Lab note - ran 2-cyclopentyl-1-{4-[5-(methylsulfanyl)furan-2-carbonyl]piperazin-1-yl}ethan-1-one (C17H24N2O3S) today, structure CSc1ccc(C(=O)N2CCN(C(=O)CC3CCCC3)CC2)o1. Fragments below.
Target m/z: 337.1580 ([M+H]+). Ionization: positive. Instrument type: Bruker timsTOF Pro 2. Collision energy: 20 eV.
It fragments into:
337.1589 0.073 = C17H25N2O3S+
229.0818 0.053
227.0858 1.000 = C10H15N2O2S+
223.1448 0.026 = C12H19N2O2+
141.0011 0.096 = C6H5O2S+
113.0714 0.068 = C5H9N2O+
111.0809 0.025 = C7H11O+
83.0859 0.044 = C6H11+
Collision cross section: 187.3
